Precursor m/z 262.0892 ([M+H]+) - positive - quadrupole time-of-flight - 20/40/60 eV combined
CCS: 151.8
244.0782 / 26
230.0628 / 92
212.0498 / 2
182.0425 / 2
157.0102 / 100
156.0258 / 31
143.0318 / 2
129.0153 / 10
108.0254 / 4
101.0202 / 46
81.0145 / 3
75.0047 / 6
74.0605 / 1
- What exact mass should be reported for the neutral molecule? 261.0813
- Formula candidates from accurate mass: C11H13F2NO4 (+2.5 ppm), C7H18ClFN3O2P (+3.8 ppm), C12H14F3NS (+7.7 ppm); 21 CHNOPSFCl formulas within 10 ppm
- Proposed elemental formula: C11H13F2NO4
- What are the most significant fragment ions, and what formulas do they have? 230.0628 C10H10F2NO3+, 157.0102 C7H3F2O2+, 101.0202 C5H3F2+
- Identify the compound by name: 2,3-difluoro-4-hydroxy-N-(1-hydroxy-3-methoxypropan-2-yl)benzamide
- SMILES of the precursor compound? COCC(CO)NC(=O)c1ccc(O)c(F)c1F
